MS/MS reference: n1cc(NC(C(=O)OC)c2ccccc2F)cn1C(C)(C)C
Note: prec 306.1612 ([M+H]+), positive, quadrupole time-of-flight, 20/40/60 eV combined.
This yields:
- > 30 %: 83.049 139.056 [C8H8FO+] 139.111 190.078 [C10H9FN3+] 250.099 [C12H13FN3O2+]
- 5–30 %: 109.045 [C7H6F+] 163.067 170.072 [C10H8N3+] 306.162 [C16H21FN3O2+]
- ≤ 5 %: 91.055 [C7H7+] 105.034 115.055 123.024 [C7H4FO+] 136.056 [C8H7FN+] 167.051 [C9H8FO2+] 246.141 [C14H17FN3+]
